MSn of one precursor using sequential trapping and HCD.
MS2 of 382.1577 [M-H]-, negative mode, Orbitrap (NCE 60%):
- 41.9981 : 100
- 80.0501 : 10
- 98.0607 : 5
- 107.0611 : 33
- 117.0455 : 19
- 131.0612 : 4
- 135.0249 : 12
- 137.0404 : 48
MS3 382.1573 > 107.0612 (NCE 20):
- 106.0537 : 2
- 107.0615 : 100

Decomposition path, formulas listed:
C21H21FN3O3- -(C15H14FNO3)-> C6H7N2-
1. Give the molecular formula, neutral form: C21H22FN3O3
2. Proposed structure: NC(=O)C1CCN(c2ccccc2NC(=O)C2Cc3cc(F)ccc3O2)CC1
